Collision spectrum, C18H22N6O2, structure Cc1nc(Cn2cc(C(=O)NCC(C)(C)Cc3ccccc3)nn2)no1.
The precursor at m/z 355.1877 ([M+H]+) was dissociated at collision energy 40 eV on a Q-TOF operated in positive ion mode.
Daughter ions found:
m/z | 相対強度 | 帰属
91.0552 | 100 | C7H7+
94.0411 | 10 | C4H4N3+
95.0486 | 13 | C6H7O+
96.0568 | 13 | 
97.0404 | 47 | C4H5N2O+
105.0706 | 46 | 
106.0658 | 5 | 
110.0597 | 5 | C6H8NO+
111.0675 | 11 | C4H7N4+
117.0707 | 7 | C9H9+
122.0354 | 15 | C5H4N3O+
139.0621 | 11 | C5H7N4O+
144.0809 | 7 | C10H10N+
152.0696 | 6 | 
164.0465 | 21 | 
243.1492 | 7 | 
CCS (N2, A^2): 182.1
